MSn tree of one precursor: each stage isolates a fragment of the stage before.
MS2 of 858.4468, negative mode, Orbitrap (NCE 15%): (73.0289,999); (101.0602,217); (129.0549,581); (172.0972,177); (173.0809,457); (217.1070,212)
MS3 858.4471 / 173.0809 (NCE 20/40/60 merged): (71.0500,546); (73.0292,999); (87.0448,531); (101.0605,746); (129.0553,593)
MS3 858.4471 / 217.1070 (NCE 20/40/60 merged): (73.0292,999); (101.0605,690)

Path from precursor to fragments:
C42H68NO17-, minus C34H55NO13 gives C8H13O4-
C42H68NO17-, minus C32H51NO12 gives C10H17O5-
{"adduct": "[M+HCOO]-", "formula": "C41H67NO15", "np_class": "Polyketides > Macrolides", "smiles": "CCC(=O)OC1CC(=O)OC(C)CC=CC=CC(O)C(C)CC(CC=O)C(OC2OC(C)C(OC3CC(C)(O)C(OC(=O)CC)C(C)O3)C(N(C)C)C2O)C1OC", "name": "Midecamycin", "main_genus": "Streptomyces"}
